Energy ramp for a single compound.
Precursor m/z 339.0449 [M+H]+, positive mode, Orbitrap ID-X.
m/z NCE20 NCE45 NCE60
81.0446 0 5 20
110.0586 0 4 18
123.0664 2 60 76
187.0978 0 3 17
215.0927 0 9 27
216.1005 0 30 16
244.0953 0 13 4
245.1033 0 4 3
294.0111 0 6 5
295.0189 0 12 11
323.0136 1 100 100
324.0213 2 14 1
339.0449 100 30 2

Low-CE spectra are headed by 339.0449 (C13H16BrN4O2+); high-CE spectra are headed by 323.0136 (C12H12BrN4O2+).
{"fragments": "324.0213 C12H13BrN4O2+; 323.0136 C12H12BrN4O2+; 295.0189 C11H12BrN4O+; 244.0953 C12H12N4O2+; 216.1005 C11H12N4O+; 215.0927 C11H11N4O+; 123.0664 C5H7N4+; 110.0586 C4H6N4+", "formula": "C13H15BrN4O2", "smiles": "COc1cc(Cc2cnc(N)nc2N)cc(Br)c1OC"}
